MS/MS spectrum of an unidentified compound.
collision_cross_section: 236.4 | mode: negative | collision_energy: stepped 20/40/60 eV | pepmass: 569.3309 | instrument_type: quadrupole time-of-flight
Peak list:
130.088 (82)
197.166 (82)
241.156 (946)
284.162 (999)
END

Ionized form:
[2M-H]-
What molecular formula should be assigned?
C13H23N3O4
2D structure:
CC(C)CC(NC(=O)C1CCCN(C(N)=O)C1)C(=O)O
Putative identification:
2-[(1-carbamoylpiperidin-3-yl)formamido]-4-methylpentanoic acid
